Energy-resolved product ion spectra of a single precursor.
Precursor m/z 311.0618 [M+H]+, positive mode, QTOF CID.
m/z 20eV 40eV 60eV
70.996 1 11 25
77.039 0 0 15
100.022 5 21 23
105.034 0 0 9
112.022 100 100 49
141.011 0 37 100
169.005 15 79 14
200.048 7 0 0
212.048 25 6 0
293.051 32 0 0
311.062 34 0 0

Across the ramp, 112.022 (C5H6NS+) is the base peak at the low end and 141.011 (C7H6ClO+) at the high end.
1. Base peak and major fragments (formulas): 293.051 C14H14ClN2OS+, 212.048 C10H11ClNO2+, 169.005 C8H6ClO2+, 141.011 C7H6ClO+, 112.022 C5H6NS+, 100.022 C4H6NS+, 77.039 C6H5+
2. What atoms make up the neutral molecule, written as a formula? C14H15ClN2O2S
3. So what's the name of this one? 2-chloro-4-({methyl[(2-methyl-1,3-thiazol-5-yl)methyl]amino}methyl)benzoic acid
4. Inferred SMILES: Cc1ncc(CN(C)Cc2ccc(C(=O)O)c(Cl)c2)s1
